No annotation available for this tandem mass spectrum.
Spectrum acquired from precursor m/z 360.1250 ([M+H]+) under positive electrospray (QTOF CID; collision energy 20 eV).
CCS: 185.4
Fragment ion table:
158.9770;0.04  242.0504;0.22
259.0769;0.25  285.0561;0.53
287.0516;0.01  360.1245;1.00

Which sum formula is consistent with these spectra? C16H23Cl2N3O2
Structural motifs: alcohol; tertiary amine; urea; benzene ring; piperidine; aryl chloride
Which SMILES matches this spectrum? CC(CO)NC(=O)NC1CCN(Cc2ccc(Cl)c(Cl)c2)CC1
